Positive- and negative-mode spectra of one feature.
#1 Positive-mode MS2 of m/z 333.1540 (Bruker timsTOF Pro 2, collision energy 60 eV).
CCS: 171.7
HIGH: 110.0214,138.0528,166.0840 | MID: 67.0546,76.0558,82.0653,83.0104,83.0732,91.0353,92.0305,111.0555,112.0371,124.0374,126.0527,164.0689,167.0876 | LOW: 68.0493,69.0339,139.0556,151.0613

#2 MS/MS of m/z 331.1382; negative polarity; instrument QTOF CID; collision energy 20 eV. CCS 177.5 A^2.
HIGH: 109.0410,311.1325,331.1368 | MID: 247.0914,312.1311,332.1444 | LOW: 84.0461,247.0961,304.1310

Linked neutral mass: 332.1467 from 333.1540 as [M+H]+; 332.1455 from 331.1382 as [M-H]-
1. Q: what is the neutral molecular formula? C14H19F3N4O2
2. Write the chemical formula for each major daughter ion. from the [M-H]- precursor, 311.1325 C14H17F2N4O2-; 109.0410 C5H5N2O-; 84.0461 C4H6NO-
3. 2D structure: O=C(NCc1nnc(C2CC2)o1)C1CCCN(CC(F)(F)F)C1
